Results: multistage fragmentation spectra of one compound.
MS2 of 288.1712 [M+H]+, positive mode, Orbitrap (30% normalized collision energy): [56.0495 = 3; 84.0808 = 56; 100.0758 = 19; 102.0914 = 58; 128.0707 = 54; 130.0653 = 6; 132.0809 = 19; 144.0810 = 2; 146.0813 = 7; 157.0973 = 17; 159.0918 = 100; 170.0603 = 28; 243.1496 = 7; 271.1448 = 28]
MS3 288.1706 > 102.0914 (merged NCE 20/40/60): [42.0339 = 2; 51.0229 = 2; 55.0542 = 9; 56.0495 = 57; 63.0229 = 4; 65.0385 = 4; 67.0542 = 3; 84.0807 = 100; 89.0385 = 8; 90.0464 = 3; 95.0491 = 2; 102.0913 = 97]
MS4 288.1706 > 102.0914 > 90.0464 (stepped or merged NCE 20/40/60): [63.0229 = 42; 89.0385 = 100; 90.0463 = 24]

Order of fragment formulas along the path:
C16H22N3O2+ -(C11H10N2O)-> C5H12NO+
- Neutral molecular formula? C16H21N3O2
- Annotation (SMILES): NC(Cc1c[nH]c2ccccc12)C(=O)N1CCCC(O)C1
